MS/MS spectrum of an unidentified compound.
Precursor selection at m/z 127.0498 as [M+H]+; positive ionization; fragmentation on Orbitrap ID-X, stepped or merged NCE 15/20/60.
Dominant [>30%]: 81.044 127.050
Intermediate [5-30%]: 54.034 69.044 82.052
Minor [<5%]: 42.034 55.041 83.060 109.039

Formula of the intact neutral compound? C5H6N2O2
What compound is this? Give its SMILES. O=C(O)Cn1ccnc1
What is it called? 1-Imidazoleacetic acid
